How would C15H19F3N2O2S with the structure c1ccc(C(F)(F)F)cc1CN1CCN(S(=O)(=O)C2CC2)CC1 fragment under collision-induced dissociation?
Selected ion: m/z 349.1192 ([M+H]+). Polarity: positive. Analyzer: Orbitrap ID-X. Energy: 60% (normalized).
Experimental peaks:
83.0602 [11] [C4H7N2+] 84.0681 [4] [C4H8N2+] 109.0447 [5] [C7H6F+] 159.0414 [100] [C8H6F3+] 202.0836 [38] [C10H11F3N+].
